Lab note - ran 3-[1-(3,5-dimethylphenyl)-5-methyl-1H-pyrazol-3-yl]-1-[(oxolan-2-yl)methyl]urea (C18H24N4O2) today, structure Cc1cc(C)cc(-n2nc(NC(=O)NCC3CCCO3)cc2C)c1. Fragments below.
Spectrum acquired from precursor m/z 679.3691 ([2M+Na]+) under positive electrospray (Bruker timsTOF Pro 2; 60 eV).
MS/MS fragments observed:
strong (>30%): 224.117 351.180
medium (5-30%): 124.074 250.094
